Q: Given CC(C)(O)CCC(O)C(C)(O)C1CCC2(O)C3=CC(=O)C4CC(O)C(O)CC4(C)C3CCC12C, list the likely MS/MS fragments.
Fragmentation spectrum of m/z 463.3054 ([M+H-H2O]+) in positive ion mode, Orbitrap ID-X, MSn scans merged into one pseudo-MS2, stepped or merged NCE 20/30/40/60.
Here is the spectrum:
strong (>30%): 81.0696 [C6H9+] 301.1801 [C19H25O3+]
medium (5-30%): 99.0801 [C6H11O+] 125.0958 [C8H13O+] 283.1694 [C19H23O2+] 287.0552 303.1963 [C19H27O3+] 329.2115 [C21H29O3+] 409.2743 [C27H37O3+] 427.2853 [C27H39O4+] 445.2952 [C27H41O5+] 463.3063 [C27H43O6+]
